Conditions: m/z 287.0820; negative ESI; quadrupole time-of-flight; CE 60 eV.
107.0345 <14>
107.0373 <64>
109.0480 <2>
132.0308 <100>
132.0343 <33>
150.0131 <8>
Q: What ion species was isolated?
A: [M-H]-
Q: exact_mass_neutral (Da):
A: 288.0890
Q: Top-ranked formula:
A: C13H13ClN6
Q: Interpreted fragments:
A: 132.0308 C5H2N5-
Q: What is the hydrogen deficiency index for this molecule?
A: 10
Q: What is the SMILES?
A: CN(Cc1ccc(Cl)cc1)c1nc(N)nc2nc[nH]c12
